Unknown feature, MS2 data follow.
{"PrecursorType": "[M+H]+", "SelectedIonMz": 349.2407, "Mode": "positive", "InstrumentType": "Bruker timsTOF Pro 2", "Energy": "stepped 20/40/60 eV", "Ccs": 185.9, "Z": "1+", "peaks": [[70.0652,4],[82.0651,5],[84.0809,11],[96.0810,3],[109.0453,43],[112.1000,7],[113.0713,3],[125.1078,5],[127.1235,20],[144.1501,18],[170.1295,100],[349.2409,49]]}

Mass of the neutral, [M+H]+ basis: 349.2407 - 1.0073 = 348.2334 Da
The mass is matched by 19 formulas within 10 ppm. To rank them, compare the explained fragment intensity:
C19H29FN4O +2.5 ppm, 100%
C16H30F2N4O2 -0.7 ppm, 81%
C11H28N10O3 -3.3 ppm, 81%
C16H33FN4OS -7.1 ppm, 81%
C14H32N6O2S +7.7 ppm, 81%
The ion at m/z 109.0453 discriminates the candidates: C19H29FN4O gives C7H6F+, while C11H28N10O3 offers no subformula.
Final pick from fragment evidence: C19H29FN4O, at +2.5 ppm, RDBE 7.
Working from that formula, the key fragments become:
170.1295 C8H16N3O+, loss of C11H14FN
144.1501 C7H18N3+, loss of C12H12FNO
127.1235 C7H15N2+, loss of C12H15FN2O
112.1000 C6H12N2+, loss of C13H18FN2O
109.0453 C7H6F+, loss of C12H24N4O; fluorobenzyl
84.0809 C5H10N+, loss of C14H20FN3O
82.0651 C5H8N+, loss of C14H22FN3O
Rough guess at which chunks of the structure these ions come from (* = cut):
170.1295 *C(=O)NCC1CN(C)CCN1C
144.1501 *NCC1CN(C)CCN1C
127.1235 *CC1CN(C)CCN1C
112.1000 *C1CN(C)CCN1C
The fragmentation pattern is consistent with CN1CCN(C)C(CNC(=O)NC(c2ccc(F)cc2)C2CCC2)C1, formula C19H29FN4O.
